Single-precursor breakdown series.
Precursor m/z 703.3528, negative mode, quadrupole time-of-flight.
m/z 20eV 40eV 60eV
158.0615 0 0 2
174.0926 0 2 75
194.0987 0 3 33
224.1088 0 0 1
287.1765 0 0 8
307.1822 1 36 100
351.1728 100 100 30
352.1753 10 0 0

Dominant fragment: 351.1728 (C18H24FN2O4-) at low energy, 307.1822 (C17H24FN2O2-) at high energy.
adduct: [2M-H]-
fragments: 351.1728 C18H24FN2O4-; 307.1822 C17H24FN2O2-; 194.0987 C11H13FNO-; 174.0926 C11H12NO-
formula: C18H25FN2O4
smiles: CCC(C)C(NC(=O)c1ccc(NC(=O)CC(C)C)c(F)c1)C(=O)O
